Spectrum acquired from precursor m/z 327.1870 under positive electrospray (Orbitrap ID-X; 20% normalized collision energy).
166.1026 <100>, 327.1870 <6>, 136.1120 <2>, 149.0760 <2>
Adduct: [M+H]+
Formula: C20H23FN2O
Groups: urea; benzene ring; aryl fluoride
Smiles: O=C(NCCCc1ccccc1)NCC1(c2ccc(F)cc2)CC1
